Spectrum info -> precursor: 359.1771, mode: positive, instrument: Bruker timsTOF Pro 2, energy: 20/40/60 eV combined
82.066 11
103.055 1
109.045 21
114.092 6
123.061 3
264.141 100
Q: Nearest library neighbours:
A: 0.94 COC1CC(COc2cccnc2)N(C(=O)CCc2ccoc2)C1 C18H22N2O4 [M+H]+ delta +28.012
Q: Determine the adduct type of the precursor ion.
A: [M+H]+
Q: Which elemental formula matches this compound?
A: C20H23FN2O3
Q: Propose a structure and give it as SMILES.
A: COC1CC(COc2cccnc2)N(C(=O)CCc2ccc(F)cc2)C1
